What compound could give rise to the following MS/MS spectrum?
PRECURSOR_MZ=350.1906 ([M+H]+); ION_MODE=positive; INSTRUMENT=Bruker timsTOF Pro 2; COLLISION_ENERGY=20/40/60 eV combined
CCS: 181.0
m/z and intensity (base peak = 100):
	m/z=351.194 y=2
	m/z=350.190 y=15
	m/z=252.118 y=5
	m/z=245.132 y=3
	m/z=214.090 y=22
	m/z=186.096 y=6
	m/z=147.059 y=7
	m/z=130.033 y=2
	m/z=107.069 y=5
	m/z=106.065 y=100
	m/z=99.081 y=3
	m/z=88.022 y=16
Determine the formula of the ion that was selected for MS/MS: C18H28N3O2S+
Molecular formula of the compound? C18H27N3O2S
Name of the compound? 3-(3,3-dimethylbutanoyl)-N-methyl-N-[2-(pyridin-4-yl)ethyl]-1,3-thiazolidine-4-carboxamide
Propose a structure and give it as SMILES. CN(CCc1ccncc1)C(=O)C1CSCN1C(=O)CC(C)(C)C
